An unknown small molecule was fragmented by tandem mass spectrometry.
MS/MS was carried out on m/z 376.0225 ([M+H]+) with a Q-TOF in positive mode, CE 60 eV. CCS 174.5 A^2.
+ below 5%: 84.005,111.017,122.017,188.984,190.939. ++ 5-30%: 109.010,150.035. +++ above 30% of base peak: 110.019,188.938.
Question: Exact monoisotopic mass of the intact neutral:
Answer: 375.0140
Question: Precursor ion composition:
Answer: C14H19BrNO4S+
Question: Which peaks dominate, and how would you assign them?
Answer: 188.938 C6H6BrS+, 110.019 C6H6S+, 109.010 C6H5S+
Question: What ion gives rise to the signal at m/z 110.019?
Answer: C6H6S+
Question: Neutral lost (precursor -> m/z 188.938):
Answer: C8H13NO4
Question: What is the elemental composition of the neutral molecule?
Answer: C14H18BrNO4S
Question: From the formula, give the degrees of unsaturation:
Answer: 6
Question: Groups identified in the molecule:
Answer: carboxylic acid, amide, thiophene, aryl bromide
Question: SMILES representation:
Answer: CC(C(=O)N(CC(=O)O)C1CCOCC1)c1ccc(Br)s1
